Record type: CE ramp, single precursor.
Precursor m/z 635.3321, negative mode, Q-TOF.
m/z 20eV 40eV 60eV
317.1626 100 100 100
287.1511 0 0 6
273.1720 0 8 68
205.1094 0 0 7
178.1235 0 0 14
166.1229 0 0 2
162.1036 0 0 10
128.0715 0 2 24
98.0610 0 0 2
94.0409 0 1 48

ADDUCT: [2M-H]-
FORMULA: C16H22N4O3
NAME: 3-methyl-1-[1-(pyrazin-2-yl)piperidine-4-carbonyl]pyrrolidine-3-carboxylic acid
SMILES: CC1(C(=O)O)CCN(C(=O)C2CCN(c3cnccn3)CC2)C1
